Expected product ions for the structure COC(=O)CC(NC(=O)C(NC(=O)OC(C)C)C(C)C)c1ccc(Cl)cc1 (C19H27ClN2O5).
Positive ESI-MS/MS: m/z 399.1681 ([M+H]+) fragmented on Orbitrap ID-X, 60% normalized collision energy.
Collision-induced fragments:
55.0542 16 C4H7+
72.0806 55 C4H10N+
98.0600 30 C5H8NO+
116.0705 42 C5H10NO2+
137.0154 2 C8H6Cl+
140.0263 7 C7H7ClN+
155.0258 100 C8H8ClO+
165.0103 9 C9H6ClO+
197.0365 2 C10H10ClO2+
